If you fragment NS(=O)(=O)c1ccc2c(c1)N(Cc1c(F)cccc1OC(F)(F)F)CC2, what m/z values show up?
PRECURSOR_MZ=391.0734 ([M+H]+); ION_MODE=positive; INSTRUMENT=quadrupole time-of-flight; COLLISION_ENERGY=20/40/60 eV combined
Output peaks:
pic 117.058 intensité 33
pic 118.066 intensité 20 <C8H8N+>
pic 127.036 intensité 92
pic 193.028 intensité 100
pic 197.039 intensité 21
pic 198.047 intensité 69
pic 311.094 intensité 43 <C16H13F4NO+>
pic 391.074 intensité 72 <C16H15F4N2O3S+>
Collision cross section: 177.3
